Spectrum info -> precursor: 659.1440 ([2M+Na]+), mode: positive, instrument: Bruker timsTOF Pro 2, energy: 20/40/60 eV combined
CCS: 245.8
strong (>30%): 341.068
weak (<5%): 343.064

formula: C16H15ClN2O3
rdbe: 10
